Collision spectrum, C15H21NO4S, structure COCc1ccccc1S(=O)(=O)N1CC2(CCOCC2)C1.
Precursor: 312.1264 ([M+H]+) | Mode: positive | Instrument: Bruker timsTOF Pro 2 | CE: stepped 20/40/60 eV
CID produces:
m/z,abundance,annotation
91.055,100.0,C7H7+
182.028,61.3,C8H8NO2S+
185.027,55.0,C8H9O3S+
280.101,27.1,C14H18NO3S+
170.028,25.8,C7H8NO2S+
109.011,23.0,C6H5S+
111.081,20.9,C7H11O+
155.017,14.5,C7H7O2S+
